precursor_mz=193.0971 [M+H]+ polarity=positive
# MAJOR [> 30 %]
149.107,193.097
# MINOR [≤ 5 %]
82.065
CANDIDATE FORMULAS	C10H12N2O2 (-0.3 ppm), C5H13ClN6 (+4.2 ppm)
FORMULA	C10H12N2O2
FRAGMENTS	149.107 C9H13N2+
NEUTRAL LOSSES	CO2 (carbon dioxide) to 149.107
SMILES	O=C(O)c1ccncc1N1CCCC1
INSTRUMENT	Orbitrap ID-X
COLLISION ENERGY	20% (normalized)
